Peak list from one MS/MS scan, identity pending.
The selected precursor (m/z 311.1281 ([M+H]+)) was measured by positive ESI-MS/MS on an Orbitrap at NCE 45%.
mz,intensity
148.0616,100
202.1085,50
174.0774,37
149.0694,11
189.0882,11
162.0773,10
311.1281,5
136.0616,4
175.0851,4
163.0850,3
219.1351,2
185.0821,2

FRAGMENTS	202.1085 C10H12N5+; 189.0882 C8H9N6+; 174.0774 C8H8N5+; 149.0694 C6H7N5+; 148.0616 C6H6N5+
DIAGNOSTIC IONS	136.0616 = protonated adenine
FORMULA	C12H18N6O2S
RDBE	7
SMILES	CCS(=O)(=O)NC1CCN(c2ncnc3nc[nH]c23)CC1
